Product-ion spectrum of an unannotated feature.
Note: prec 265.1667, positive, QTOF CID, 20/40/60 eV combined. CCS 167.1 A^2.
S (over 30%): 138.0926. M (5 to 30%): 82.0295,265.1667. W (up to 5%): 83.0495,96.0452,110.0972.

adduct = [M+H]+
formula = C13H20N4O2
smiles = CC(C)(C)c1nc(Cn2cc(CCCO)nn2)co1
name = 3-{1-[(2-tert-butyl-1,3-oxazol-4-yl)methyl]-1H-1,2,3-triazol-4-yl}propan-1-ol
